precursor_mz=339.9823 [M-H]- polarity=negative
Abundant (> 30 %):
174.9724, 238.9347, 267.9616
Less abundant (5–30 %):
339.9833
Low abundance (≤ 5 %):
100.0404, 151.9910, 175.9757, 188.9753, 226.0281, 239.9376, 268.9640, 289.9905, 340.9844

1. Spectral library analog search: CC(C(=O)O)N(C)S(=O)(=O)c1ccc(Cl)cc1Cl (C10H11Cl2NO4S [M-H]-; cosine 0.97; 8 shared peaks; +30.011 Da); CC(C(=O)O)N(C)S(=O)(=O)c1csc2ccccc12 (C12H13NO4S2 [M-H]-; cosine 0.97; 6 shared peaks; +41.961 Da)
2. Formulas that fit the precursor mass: C11H13Cl2NO5S (+1.3 ppm), C7H12Cl2F2N3O4P (-4.3 ppm), C7H8F5N3O3S2 (-9.2 ppm); 101 CHNOPSFCl formulas within 10 ppm
3. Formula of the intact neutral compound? C11H13Cl2NO5S
4. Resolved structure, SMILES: c1(OC)ccc(S(=O)(=O)N(C)C(C)C(=O)O)c(Cl)c1Cl
5. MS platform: Bruker timsTOF Pro 2
6. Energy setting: 20/40/60 eV combined
7. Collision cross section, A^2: 171.9
